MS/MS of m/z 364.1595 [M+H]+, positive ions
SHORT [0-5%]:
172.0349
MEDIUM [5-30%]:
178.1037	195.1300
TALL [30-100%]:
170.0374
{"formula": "C19H23ClFN3O", "precursor_ion": "C19H24ClFN3O+", "fragments": "195.1300 C11H16FN2+, 178.1037 C11H13FN+, 170.0374 C8H9ClNO+", "smiles": "COc1ncc(C(C)NC2CCN(c3cccc(F)c3)CC2)cc1Cl", "name": "N-[1-(5-chloro-6-methoxypyridin-3-yl)ethyl]-1-(3-fluorophenyl)piperidin-4-amine", "instrument": "Bruker timsTOF Pro 2", "collision_energy": "20 eV", "ccs": "185.1"}
